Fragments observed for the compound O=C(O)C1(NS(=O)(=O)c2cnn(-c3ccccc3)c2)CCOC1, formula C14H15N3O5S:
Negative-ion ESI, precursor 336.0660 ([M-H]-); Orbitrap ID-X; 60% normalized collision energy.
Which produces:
peak_list = [(50.003, 6, "C3N-"), (63.962, 3, "O2S-"), (77.965, 6, "NO2S-"), (92.050, 21), (116.050, 39), (141.045, 30, "C9H5N2-"), (143.061, 100, "C9H7N2-"), (156.069, 4)]
